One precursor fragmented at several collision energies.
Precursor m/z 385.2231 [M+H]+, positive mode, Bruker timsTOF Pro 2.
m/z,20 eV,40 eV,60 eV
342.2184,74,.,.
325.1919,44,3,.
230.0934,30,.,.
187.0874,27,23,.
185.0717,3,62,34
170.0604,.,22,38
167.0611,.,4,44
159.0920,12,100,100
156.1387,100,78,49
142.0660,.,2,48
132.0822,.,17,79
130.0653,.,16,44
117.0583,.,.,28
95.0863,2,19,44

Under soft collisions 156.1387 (C9H18NO+) leads; under hard collisions 159.0920 (C10H11N2+) leads.
Question: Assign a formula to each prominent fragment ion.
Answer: 342.2184 C20H28N3O2+; 325.1919 C20H25N2O2+; 230.0934 C12H12N3O2+; 187.0874 C11H11N2O+; 185.0717 C11H9N2O+; 170.0604 C11H8NO+; 167.0611 C11H7N2+; 159.0920 C10H11N2+
Question: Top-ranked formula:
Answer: C21H28N4O3
Question: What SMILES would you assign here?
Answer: NC(=O)NC(Cc1c[nH]c2ccccc12)C(=O)N1CCOC2(CCCCC2)C1
